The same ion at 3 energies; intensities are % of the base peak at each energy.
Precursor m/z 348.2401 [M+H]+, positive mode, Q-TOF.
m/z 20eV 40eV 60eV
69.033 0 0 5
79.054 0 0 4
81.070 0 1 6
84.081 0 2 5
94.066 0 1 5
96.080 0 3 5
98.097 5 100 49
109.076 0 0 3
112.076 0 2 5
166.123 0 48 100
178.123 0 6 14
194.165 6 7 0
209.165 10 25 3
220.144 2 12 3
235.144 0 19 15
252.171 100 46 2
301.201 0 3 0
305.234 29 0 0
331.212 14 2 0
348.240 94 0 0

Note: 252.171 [C13H22N3O2+] is the top peak at low CE, replaced by 166.123 [C10H16NO+] once the energy is high.
Fragments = 331.212 C18H27N4O2+; 305.234 C17H29N4O+; 252.171 C13H22N3O2+; 235.144 C13H19N2O2+; 220.144 C12H18N3O+; 209.165 C12H21N2O+; 178.123 C11H16NO+; 166.123 C10H16NO+
Formula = C18H29N5O2
Smiles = Cc1cc(C)n(CC2CCCCN2C(=O)C2CCCN(C(N)=O)C2)n1
